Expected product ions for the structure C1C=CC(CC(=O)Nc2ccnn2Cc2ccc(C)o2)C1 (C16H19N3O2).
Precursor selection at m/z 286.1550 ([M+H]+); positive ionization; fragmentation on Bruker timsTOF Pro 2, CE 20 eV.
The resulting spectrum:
84.056  5,
95.050  100,
107.050  3,
110.036  6,
124.051  13,
138.067  2,
161.097  14,
162.104  13,
178.099  36,
190.098  3,
192.114  21,
203.108  4,
204.114  33,
268.146  2,
286.156  20
CCS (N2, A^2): 247.2
